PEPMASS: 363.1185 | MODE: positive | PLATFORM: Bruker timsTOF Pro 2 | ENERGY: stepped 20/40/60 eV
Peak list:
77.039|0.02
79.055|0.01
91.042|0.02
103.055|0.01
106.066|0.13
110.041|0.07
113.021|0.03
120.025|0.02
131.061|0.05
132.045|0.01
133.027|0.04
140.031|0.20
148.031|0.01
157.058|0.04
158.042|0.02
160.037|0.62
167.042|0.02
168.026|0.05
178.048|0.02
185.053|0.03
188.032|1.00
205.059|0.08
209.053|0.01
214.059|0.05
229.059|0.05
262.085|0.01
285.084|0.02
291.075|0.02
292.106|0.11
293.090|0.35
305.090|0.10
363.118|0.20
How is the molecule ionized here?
[M+H]+
Suggest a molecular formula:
C16H13F3N6O
Structure, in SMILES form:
c1(C)nc(C(F)(F)F)ccc1C(=O)NC(c1ccccc1)c1nnn[nH]1
